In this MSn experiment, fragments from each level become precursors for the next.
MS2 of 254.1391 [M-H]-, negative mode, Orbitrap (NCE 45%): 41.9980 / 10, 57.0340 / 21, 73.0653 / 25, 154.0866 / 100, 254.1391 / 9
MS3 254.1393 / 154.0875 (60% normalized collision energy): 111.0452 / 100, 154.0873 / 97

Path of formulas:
C13H20NO4-, minus C5H8O2 gives C8H12NO2-
FORMULA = C13H21NO4
SMILES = C12CCCC1(C(=O)O)CN(C(=O)OC(C)(C)C)C2
